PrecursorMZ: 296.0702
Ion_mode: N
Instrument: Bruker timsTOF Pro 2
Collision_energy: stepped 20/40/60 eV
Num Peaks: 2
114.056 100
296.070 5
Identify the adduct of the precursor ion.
[M-H]-
Give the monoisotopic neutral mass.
297.0768
Which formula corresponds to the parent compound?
C14H16ClNO4
Parent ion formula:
C14H15ClNO4-
Deduced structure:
COc1ccc(CC(=O)N2CCCC2C(=O)O)c(Cl)c1
What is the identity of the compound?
(2R)-1-[2-(2-chloro-4-methoxyphenyl)acetyl]pyrrolidine-2-carboxylic acid
